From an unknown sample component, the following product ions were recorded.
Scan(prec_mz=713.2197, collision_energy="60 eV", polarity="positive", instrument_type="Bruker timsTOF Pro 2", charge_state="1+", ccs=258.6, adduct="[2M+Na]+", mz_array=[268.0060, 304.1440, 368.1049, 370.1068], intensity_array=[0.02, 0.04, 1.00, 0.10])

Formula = C17H19N3O3S
Groups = amide; secondary amine; aniline nitrogen; sulfonamide; benzene ring; pyrrolidine
Smiles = CNC1CCN(C(=O)CN2c3cccc4cccc(c34)S2(=O)=O)C1
